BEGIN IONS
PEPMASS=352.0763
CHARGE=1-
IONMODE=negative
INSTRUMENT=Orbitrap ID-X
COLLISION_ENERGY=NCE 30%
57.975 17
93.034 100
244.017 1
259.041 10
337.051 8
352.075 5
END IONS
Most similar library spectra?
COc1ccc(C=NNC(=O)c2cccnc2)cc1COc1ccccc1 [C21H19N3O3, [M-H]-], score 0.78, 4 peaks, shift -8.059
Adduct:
[M-H]-
Mass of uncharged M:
353.0834
Possible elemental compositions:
C18H15N3O3S (+0.5 ppm), C18H12F5NO (-0.9 ppm), C13H18F2NO6P (-1.1 ppm), C26H11NO (-1.4 ppm), C15H22ClF2NS2 (-4.1 ppm); 51 CHNOPSFCl formulas within 5 ppm
From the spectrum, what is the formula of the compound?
C18H15N3O3S
Give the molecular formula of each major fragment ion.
337.051 C17H11N3O3S-, 93.034 C6H5O-
What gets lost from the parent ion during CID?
CH3 (a methyl radical) to 337.051
Identify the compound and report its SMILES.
COc1ccc(O)c(-c2csc3nc(COc4ccccc4)nn23)c1
